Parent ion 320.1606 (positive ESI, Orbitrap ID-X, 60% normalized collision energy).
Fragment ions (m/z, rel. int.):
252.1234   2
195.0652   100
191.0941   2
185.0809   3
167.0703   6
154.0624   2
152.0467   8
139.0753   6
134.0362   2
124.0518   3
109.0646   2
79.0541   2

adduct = [M+H]+
precursor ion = C16H22N3O4+
fragments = 195.0652 C10H11O4+, 167.0703 C9H11O3+, 152.0467 C8H8O3+, 139.0753 C8H11O2+
formula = C16H21N3O4
smiles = COc1cc(C(=O)NCCCn2ccnc2)cc(OC)c1OC
name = N-[3-(1H-imidazol-1-yl)propyl]-3,4,5-trimethoxybenzamide
